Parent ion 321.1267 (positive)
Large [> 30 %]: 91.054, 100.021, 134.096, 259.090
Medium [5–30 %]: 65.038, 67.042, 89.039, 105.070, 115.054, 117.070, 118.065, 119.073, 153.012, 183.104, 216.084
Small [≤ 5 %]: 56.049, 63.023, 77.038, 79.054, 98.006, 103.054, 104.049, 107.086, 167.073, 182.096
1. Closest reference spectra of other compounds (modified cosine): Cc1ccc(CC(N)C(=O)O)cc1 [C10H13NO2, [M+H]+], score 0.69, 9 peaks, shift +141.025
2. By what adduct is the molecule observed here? [M+H]+
3. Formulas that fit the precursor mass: C16H20N2O3S (-0.1 ppm), C14H14F2N6O (-0.9 ppm), C12H24F3O2PS (+2.3 ppm), C13H18F2N2O5 (+3.3 ppm), C11H15F3N6O2 (-4.5 ppm); 29 CHNOPSFCl formulas within 5 ppm
4. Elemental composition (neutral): C16H20N2O3S
5. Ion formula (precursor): C16H21N2O3S+
6. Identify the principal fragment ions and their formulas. 259.090 C14H15N2OS+; 134.096 C9H12N+; 119.073 C8H9N+; 118.065 C8H8N+; 117.070 C9H9+; 115.054 C9H7+; 100.021 C4H6NS+; 91.054 C7H7+
7. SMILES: N(C(=O)NCC(OCCO)c1ccc(C)cc1)c1cccs1
8. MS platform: Orbitrap ID-X, MSn scans merged into one pseudo-MS2
9. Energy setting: NCE 15/20/40/60 merged
